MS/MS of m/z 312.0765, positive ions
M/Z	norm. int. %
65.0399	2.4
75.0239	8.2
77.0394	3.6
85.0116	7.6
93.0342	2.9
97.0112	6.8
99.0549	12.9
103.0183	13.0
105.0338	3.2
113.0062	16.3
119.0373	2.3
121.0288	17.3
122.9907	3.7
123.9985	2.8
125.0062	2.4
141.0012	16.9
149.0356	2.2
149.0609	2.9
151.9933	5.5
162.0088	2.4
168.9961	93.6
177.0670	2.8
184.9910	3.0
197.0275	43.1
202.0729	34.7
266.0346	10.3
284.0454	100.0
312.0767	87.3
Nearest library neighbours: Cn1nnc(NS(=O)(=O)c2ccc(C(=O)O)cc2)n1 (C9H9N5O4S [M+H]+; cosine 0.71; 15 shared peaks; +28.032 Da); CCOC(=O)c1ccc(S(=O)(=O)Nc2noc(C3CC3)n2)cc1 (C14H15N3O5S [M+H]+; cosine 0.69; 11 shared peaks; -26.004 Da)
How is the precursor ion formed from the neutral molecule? [M+H]+
exact_mass_neutral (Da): 311.0688
Candidate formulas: C12H19Cl2NO4 (+0.4 ppm), C11H13N5O4S (+1.3 ppm), C13H17ClF3NS (-9.7 ppm); 61 CHNOPSFCl formulas within 10 ppm
Formula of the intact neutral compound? C11H13N5O4S
Key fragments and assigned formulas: 284.0454 C9H10N5O4S+, 266.0346 C9H8N5O3S+, 197.0275 C9H9O3S+, 168.9961 C7H5O3S+, 141.0012 C6H5O2S+, 121.0288 C7H5O2+, 113.0062 C5H5OS+, 103.0183 C7H3O+
Loss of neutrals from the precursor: C2H4 (ethylene) to 284.0454, C2H6O (ethanol) to 266.0346
Top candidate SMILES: c1cc(S(=O)(=O)Nc2nnn(C)n2)ccc1C(=O)OCC
Instrument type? Bruker timsTOF Pro 2
Collision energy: stepped 20/40/60 eV
CCS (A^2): 173.2
